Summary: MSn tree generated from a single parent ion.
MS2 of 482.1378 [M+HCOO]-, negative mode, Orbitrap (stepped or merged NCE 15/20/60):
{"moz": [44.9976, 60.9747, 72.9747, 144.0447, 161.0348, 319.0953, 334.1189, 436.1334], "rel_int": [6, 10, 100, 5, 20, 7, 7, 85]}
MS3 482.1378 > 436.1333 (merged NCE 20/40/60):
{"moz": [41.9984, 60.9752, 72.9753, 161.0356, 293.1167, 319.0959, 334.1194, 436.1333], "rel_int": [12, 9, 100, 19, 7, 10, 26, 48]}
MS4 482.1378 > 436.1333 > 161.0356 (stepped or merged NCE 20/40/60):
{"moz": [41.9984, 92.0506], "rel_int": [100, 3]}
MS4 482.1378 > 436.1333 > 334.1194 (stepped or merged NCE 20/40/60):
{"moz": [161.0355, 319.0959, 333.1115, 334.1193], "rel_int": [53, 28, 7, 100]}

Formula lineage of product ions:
C24H24N3O6S- -(CH2O2)-> C23H22N3O4S- -(C15H17NO2S)-> C8H5N2O2-
C24H24N3O6S- -(CH2O2)-> C23H22N3O4S- -(C4H6OS)-> C19H16N3O3-
formula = C23H23N3O4S
smiles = COc1ccc2[nH]cc(CCNC(=O)c3ccc(NC(=O)C4=CSCCO4)cc3)c2c1
name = N-(4-{[2-(5-METHOXY-1H-INDOL-3-YL)ETHYL]CARBAMOYL}PHENYL)-5,6-DIHYDRO-1,4-OXATHIINE-2-CARBOXAMIDE
